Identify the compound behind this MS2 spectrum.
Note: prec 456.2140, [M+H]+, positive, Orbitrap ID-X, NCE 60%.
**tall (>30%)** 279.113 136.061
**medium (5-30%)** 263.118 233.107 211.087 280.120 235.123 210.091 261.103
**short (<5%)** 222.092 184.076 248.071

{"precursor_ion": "C25H26N7O2+", "fragments": "279.113 C17H15N2O2+, 263.118 C17H15N2O+, 136.061 C5H6N5+", "formula": "C25H25N7O2", "smiles": "CC(Nc1ncnc(N)c1C#N)c1cc2cccc(-c3ccc(=O)n(C)c3)c2c(=O)n1C(C)C"}
